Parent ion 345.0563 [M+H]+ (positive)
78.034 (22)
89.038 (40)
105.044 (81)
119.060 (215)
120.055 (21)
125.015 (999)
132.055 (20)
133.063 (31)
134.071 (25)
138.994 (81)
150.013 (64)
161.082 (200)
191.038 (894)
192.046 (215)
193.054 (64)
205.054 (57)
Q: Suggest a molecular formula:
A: C16H13ClN4OS
Q: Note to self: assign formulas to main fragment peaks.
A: 205.054 C9H9N4S+; 193.054 C8H9N4S+; 192.046 C8H8N4S+; 191.038 C8H7N4S+; 161.082 C8H9N4+; 138.994 C7H4ClO+; 125.015 C7H6Cl+; 89.038 C7H5+
Q: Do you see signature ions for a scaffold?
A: 125.015 = chlorobenzyl
Q: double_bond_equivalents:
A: 12
Q: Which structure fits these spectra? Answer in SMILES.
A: Cn1c(SCC(=O)c2ccc(Cl)cc2)nnc1-c1cccnc1
Q: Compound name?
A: 1-(4-chlorophenyl)-2-{[4-methyl-5-(3-pyridinyl)-4H-1,2,4-triazol-3-yl]sulfanyl}ethanone
Q: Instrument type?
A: Orbitrap ID-X
Q: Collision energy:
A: 60% (normalized)
